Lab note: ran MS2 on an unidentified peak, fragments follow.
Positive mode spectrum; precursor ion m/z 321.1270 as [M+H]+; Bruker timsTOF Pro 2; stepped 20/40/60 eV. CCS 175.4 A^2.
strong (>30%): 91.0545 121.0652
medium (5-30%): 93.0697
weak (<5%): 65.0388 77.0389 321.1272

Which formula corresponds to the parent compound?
C16H20N2O3S
Predicted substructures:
methoxy; secondary amine; sulfonamide; benzene ring
Any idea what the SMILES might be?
CNS(=O)(=O)c1cccc(CNCc2ccccc2OC)c1
